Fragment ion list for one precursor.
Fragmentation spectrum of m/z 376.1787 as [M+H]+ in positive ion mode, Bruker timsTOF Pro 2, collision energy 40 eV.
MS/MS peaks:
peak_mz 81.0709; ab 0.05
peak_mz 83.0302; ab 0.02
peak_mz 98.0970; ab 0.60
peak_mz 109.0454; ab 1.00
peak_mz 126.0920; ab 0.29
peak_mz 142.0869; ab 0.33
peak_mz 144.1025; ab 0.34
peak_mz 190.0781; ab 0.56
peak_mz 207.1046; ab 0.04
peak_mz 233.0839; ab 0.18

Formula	C18H22FN5O3
Smiles	CC1CC(C(=O)O)CN(C(=O)NCc2ncn(Cc3cccc(F)c3)n2)C1
